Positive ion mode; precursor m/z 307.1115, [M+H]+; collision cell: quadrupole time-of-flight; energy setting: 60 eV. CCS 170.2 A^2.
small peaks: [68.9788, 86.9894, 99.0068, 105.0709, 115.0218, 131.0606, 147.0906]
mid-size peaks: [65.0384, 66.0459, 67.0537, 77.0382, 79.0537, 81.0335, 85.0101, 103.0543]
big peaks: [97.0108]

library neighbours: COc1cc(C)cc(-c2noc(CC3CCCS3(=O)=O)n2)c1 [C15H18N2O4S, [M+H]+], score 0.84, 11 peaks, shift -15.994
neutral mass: 306.1038
formula: C15H18N2O3S
fragments: 103.0543 C8H7+, 79.0537 C6H7+, 77.0382 C6H5+, 67.0537 C5H7+, 66.0459 C5H6+
diagnostic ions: 77.0382 = phenyl
groups: sulfone, benzene ring
smiles: c1cc(-c2noc(CC3CCCS3(=O)=O)n2)ccc1CC
